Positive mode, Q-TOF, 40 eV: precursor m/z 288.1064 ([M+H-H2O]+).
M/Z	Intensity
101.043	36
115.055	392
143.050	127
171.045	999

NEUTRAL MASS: 305.1086
FORMULA: C16H19NO3S
FRAGMENTS: 171.045 C11H7O2+, 143.050 C10H7O+, 115.055 C9H7+, 101.043 C5H9S+
GROUPS: amide, alcohol, thioether, benzene ring, furan
SMILES: CSC(CO)C(C)NC(=O)c1occc1-c1ccccc1
